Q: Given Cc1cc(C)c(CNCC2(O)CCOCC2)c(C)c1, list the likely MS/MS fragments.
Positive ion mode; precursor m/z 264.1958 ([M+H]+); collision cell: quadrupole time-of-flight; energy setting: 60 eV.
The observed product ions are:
(105.070 1.00) C8H9+
(133.102 0.87) C10H13+
(91.055 0.78) C7H7+
(117.070 0.69) C9H9+
(115.055 0.44) C9H7+
(77.039 0.37) C6H5+
(118.078 0.33) C9H10+
(79.055 0.28) C6H7+
(103.055 0.26) C8H7+
(131.086 0.14) C10H11+
(93.070 0.11)
(107.086 0.03) C8H11+
(129.071 0.02) C10H9+
(102.047 0.02) C8H6+
